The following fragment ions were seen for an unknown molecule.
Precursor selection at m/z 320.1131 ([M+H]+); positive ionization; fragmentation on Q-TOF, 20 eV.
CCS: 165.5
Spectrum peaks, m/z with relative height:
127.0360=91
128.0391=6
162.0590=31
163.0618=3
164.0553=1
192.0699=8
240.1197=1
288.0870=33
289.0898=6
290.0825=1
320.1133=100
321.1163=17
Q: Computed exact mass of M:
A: 319.1054
Q: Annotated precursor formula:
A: C14H20F2NO3S+
Q: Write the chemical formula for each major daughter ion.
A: 288.0870 C13H16F2NO2S+, 162.0590 C6H12NO2S+, 127.0360 C7H5F2+
Q: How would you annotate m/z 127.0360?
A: C7H5F2+
Q: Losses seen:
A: CH4O (methanol) to 288.0870
Q: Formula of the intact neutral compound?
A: C14H19F2NO3S
Q: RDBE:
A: 5
Q: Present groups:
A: methoxy, tertiary amine, benzene ring, aryl fluoride
Q: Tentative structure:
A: C1CS(=O)(=O)CC1N(CCOC)Cc1cccc(F)c1F
